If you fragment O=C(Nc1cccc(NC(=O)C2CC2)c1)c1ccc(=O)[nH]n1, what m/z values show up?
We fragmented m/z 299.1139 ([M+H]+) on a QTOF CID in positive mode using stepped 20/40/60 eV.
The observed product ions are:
Product m/z	69.034	92.050	95.024	109.077	115.055	123.019	135.055	145.066	159.091	177.102	177.109	213.079	231.088	281.103	299.113
rel. int.	22	14	34	53	8	86	8	6	21	42	6	10	100	42	52
annotation	C4H5O+	C6H6N+	C4H3N2O+	C6H9N2+	-	C5H3N2O2+	C7H7N2O+	C10H9O+	C10H11N2+	C10H13N2O+	-	C11H9N4O+	C11H11N4O2+	C15H13N4O2+	C15H15N4O3+
